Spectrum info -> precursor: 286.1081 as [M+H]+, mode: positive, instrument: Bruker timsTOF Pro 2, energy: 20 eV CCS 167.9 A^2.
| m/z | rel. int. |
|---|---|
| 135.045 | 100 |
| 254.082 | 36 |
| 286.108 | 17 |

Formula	C16H15NO4
Fragments	254.082 C15H12NO3+, 135.045 C8H7O2+
Rdbe	10
Smiles	COC(=O)c1cccc(NC(=O)c2ccccc2OC)c1
